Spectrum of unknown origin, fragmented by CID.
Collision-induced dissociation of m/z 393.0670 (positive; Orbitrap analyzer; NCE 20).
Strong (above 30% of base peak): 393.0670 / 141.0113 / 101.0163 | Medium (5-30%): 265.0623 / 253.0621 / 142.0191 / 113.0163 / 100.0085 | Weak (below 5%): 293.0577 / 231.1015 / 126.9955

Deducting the [M+H]+ adduct from the precursor gives 393.0670 - 1.0073 = 392.0597 Da.
112 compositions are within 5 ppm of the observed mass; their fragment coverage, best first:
C18H17ClN2O4S -0.1 ppm, 100%
C17H17N2O5PS +0.4 ppm, 100%
C17H14F5O3P -0.9 ppm, 100%
Peak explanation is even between C18H17ClN2O4S and C17H14F5O3P. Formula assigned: C18H17ClN2O4S (-0.1 ppm, RDBE 11).
Working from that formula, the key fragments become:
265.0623 C14H14ClO3+, loss of C4H4N2OS
253.0621 C13H14ClO3+, loss of C5H4N2OS
142.0191 C5H6N2OS+, loss of C13H12ClO3
141.0113 C5H5N2OS+, loss of C13H13ClO3
113.0163 C4H5N2S+, loss of C14H13ClO4
101.0163 C3H5N2S+, loss of C15H13ClO4
100.0085 C3H4N2S+, loss of C15H14ClO4
Proposed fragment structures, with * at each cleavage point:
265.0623 *COc1cc2oc(=O)cc(CCCC)c2cc1Cl
253.0621 *Oc1cc2oc(=O)cc(CCCC)c2cc1Cl
142.0191 *CC(=O)Nc1nccs1
141.0113 *CC(=O)Nc1nccs1
The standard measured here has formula C18H17ClN2O4S and structure c1(=O)cc(CCCC)c2cc(Cl)c(OCC(=O)Nc3nccs3)cc2o1.
